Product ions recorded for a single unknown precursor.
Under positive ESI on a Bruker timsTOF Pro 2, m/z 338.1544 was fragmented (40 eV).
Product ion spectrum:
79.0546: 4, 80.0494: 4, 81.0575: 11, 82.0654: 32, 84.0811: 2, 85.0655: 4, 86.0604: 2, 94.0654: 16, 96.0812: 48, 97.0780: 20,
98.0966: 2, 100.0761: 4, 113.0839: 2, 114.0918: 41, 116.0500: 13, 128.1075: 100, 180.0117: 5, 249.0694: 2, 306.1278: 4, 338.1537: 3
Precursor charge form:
[M+H]+
What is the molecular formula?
C16H23N3O3S
Structural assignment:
COC1CC(CN(C)S(=O)(=O)c2cc(C#N)ccc2C)N(C)C1
